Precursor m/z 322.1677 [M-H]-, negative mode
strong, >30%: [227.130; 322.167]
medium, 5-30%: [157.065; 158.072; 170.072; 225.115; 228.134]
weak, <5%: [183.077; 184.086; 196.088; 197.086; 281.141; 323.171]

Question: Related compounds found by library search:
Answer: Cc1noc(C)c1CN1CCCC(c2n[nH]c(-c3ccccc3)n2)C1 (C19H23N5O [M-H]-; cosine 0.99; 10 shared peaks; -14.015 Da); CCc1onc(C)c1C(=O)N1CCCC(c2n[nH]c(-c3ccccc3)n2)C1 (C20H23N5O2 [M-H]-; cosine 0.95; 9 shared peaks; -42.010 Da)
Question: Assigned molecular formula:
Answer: C18H21N5O
Question: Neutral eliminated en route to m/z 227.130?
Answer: C5H5NO
Question: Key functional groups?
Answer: tertiary amine; benzene ring; piperidine
Question: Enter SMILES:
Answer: Cc1nocc1CN1CCCC(c2n[nH]c(-c3ccccc3)n2)C1
Question: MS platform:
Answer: Bruker timsTOF Pro 2
Question: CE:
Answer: stepped 20/40/60 eV
Question: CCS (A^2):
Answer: 184.4
